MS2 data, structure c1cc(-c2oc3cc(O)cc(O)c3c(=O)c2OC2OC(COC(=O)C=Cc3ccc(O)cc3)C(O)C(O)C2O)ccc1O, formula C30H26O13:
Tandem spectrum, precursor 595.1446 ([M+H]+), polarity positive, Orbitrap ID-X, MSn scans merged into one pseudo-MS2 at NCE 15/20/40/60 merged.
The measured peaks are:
Peak m/z | abundance (%) | annotation
:--- | :--- | :---
147.044 | 100 | C9H7O2+
91.054 | 97 | C7H7+
65.038 | 66 | C5H5+
119.049 | 60 | C8H7O+
287.055 | 20 | C15H11O6+
309.097 | 18 | C15H17O7+
291.087 | 11 | C15H15O6+
165.055 | 10 | C9H9O3+
81.033 | 6 | C5H5O+
153.018 | 5 | C7H5O4+
121.028 | 3 | C7H5O2+
51.023 | 3 | C4H3+
